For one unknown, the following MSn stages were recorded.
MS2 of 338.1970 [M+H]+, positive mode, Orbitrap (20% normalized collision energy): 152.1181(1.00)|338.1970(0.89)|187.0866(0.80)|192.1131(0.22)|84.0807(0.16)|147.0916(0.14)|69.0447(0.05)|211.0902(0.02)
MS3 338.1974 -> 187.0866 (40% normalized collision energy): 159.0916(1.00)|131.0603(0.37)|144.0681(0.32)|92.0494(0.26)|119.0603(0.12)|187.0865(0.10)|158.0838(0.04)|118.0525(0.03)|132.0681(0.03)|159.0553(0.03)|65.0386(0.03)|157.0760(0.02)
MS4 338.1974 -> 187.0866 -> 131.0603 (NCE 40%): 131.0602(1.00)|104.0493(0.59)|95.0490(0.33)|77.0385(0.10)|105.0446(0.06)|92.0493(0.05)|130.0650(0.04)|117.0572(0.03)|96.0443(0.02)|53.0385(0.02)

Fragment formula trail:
C19H24N5O+ -(C8H13N3)-> C11H11N2O+ -(C3H4O)-> C8H7N2+
1. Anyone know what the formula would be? C19H23N5O
2. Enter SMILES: CCc1nc2ccccc2n1CC(=O)N1CCCCC1c1ncc[nH]1
